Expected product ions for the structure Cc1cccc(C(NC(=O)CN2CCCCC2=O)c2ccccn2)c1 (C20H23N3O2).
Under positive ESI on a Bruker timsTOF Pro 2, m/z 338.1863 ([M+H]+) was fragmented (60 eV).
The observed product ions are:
+ (<5%): 166.066 [C12H8N+]
++ (5-30%): 112.076 [C6H10NO+],180.082 [C13H10N+],181.089 [C13H11N+],182.097 [C13H12N+]
+++ (>30%): 84.081 [C5H10N+],167.074 [C12H9N+]
CCS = 181.2
